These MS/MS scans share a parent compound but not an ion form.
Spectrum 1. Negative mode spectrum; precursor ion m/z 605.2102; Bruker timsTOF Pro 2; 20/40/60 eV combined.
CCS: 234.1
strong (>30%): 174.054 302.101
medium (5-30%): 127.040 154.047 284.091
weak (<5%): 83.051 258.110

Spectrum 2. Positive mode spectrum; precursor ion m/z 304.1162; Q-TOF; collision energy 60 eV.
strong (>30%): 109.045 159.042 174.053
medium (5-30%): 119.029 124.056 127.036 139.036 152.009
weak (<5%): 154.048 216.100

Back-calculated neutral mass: 303.1087 from 605.2102 as [2M-H]-; 303.1089 from 304.1162 as [M+H]+.
formula	C14H16F3NO3
fragments	from the [M+H]+ precursor, 174.053 C8H7F3N+; 159.042 C8H6F3+; 139.036 C8H5F2+; 127.036 C7H5F2+; 119.029 C8H4F+
smiles	Cc1ccc(C(F)(F)F)cc1NC(=O)CC(C)(C)C(=O)O
name	2,2-dimethyl-3-{[2-methyl-5-(trifluoromethyl)phenyl]carbamoyl}propanoic acid
